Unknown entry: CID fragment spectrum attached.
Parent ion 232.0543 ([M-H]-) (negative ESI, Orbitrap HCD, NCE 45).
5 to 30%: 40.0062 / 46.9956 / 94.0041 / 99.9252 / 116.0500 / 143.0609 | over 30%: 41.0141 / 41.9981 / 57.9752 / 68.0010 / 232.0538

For [M-H]- the neutral molecule weighs 232.0543 + 1.0073 = 233.0616.
5 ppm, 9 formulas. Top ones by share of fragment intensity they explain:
C8H9F2N3O3 +1.6 ppm, 65%
C6H11F4N3S +2.6 ppm, 45%
C11H11N3OS -3.0 ppm, 97%
C5H10F3N3O4 -3.3 ppm, 44%
C13H12ClNO +3.6 ppm, 29%
The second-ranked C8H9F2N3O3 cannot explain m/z 46.9956, whereas C11H11N3OS assigns it as CH3S-.
Looks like C11H11N3OS is the answer: fragments fit, -3.0 ppm, RDBE 8.
Annotated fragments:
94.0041 C3N3O-, loss of C8H10S
46.9956 CH3S-, loss of C10H7N3O
41.9981 CNO-, loss of C10H10N2S; cyanate
Confirmed: CSc1nc(=O)c(Cc2ccccc2)n[nH]1 (C11H11N3OS).
